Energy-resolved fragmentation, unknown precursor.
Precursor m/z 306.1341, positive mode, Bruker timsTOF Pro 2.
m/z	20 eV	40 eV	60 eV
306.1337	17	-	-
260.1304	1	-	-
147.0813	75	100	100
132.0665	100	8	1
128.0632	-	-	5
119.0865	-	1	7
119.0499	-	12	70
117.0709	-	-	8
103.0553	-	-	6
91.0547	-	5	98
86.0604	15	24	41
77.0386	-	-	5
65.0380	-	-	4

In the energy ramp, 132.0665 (C5H10NO3+) starts as the base peak and 147.0813 (C10H11O+) ends as it.
Which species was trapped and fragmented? [M+H]+. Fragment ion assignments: 147.0813 C10H11O+, 132.0665 C5H10NO3+, 119.0499 C8H7O+, 91.0547 C7H7+, 86.0604 C4H8NO+. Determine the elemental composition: C16H19NO5. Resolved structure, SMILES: O=C(Cc1ccc2c(c1)CCCO2)N1CCOCC1C(=O)O.
